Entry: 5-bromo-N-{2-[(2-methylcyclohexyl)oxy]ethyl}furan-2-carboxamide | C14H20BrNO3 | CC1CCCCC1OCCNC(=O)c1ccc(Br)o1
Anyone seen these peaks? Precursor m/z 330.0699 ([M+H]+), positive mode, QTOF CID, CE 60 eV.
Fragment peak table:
m/z (Th);I;assignment
66.011;3;C4H2O+
116.934;30;C3H2Br+
144.929;8;C4H2BrO+
172.924;100;C5H2BrO2+
215.966;3;C7H7BrNO2+
CCS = 171.2
